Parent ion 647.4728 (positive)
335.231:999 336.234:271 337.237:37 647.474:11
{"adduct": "[2M+Na]+", "formula": "C17H32N2O3", "instrument": "Bruker timsTOF Pro 2", "collision_energy": "20/40/60 eV combined", "ccs": "261.5"}
